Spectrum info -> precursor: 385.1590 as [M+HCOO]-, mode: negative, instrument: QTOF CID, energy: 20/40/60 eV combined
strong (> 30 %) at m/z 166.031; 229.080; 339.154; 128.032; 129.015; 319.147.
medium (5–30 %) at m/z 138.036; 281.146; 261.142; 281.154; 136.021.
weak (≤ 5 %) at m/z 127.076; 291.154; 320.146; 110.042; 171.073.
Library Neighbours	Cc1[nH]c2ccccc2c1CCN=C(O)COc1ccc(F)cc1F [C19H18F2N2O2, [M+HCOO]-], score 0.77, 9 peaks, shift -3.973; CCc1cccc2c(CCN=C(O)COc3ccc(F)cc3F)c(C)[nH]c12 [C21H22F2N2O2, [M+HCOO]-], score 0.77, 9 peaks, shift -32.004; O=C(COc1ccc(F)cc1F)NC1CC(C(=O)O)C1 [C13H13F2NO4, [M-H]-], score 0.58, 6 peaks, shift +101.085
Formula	C17H22F2N2O3
Fragments	339.154 C17H21F2N2O3-, 229.080 C10H11F2N2O2-, 166.031 C8H5FNO2-, 138.036 C7H5FNO-, 136.021 C7H3FNO-, 129.015 C6H3F2O-
Name	N-[2-(cyclohexylformamido)ethyl]-2-(2,5-difluorophenoxy)acetamide
Smiles	O=C(COc1cc(F)ccc1F)NCCNC(=O)C1CCCCC1
